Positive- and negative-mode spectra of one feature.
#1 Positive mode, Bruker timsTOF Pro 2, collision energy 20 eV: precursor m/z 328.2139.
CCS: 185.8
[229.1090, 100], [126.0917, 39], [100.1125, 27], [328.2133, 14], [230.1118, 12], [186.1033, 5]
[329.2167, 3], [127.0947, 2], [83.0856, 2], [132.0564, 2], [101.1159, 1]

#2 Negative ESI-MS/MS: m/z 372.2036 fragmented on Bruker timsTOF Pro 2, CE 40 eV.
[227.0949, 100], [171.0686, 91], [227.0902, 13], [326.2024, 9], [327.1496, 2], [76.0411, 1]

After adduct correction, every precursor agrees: 327.2066 from 328.2139 as [M+H]+, 327.2054 from 372.2036 as [M+HCOO]-.
FORMULA: C18H25N5O
FRAGMENTS: from the [M+HCOO]- precursor, 227.0949 C12H11N4O-, 171.0686 C9H7N4-
SMILES: c1cc(C#N)cnc1N1CCC(NC(=O)N2CCCC(C)C2)CC1
NAME: N-[1-(5-cyanopyridin-2-yl)piperidin-4-yl]-3-methylpiperidine-1-carboxamide
